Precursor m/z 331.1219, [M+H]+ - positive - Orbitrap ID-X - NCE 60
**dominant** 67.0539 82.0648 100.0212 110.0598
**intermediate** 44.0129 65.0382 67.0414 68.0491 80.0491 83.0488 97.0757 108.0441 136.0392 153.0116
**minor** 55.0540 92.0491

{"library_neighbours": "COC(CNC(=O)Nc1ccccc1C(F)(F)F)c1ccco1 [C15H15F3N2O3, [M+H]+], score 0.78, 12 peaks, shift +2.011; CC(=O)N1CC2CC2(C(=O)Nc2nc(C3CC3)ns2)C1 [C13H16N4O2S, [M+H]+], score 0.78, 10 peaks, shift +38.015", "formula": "C16H18N4O2S", "precursor_ion": "C16H19N4O2S+", "smiles": "Cc1cc(C)n(C(CNC(=O)Nc2cccs2)c2ccco2)n1"}
